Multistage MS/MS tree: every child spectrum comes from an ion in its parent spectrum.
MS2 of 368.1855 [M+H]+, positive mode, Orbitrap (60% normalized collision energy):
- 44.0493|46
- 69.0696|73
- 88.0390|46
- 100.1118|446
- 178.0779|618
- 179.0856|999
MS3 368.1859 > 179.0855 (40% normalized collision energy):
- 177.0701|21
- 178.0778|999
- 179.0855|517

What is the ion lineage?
C22H26NO4+ -(C8H15NO4)-> C14H11+
FORMULA	C22H25NO4
NAME	Fmoc-N-Me-Ile-OH
SMILES	CCC(C)C(C(=O)O)N(C)C(=O)OCC1c2ccccc2-c2ccccc21
